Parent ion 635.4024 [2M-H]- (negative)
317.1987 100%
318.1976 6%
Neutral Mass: 318.2056
Formula: C17H26N4O2
Fragments: 317.1987 C17H25N4O2-
Instrument: Bruker timsTOF Pro 2
Collision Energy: 20 eV
Ccs: 258.7
